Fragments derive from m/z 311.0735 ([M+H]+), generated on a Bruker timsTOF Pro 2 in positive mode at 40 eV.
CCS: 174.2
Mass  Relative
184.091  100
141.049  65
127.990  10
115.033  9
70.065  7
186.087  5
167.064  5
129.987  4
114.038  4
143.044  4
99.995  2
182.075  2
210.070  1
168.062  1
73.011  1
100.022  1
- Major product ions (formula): 184.091 C8H14N3S+; 141.049 C6H9N2S+; 127.990 C5H3ClNO+; 115.033 C4H7N2S+; 70.065 C4H8N+
- If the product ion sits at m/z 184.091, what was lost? C5H2ClNO
- MolecularFormula: C13H15ClN4OS
- Which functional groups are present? amide; aniline nitrogen; piperazine; thiazole; aryl chloride
- Which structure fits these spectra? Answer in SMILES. Cc1csc(N2CCN(C(=O)c3cc(Cl)c[nH]3)CC2)n1
